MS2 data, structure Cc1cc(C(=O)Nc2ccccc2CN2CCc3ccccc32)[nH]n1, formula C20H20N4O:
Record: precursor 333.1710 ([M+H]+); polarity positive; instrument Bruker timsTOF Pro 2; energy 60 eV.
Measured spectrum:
strong (>30%): 95.0604 109.0397 132.0445
medium (5-30%): 77.0382 104.0495 106.0651
CCS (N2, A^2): 178.6
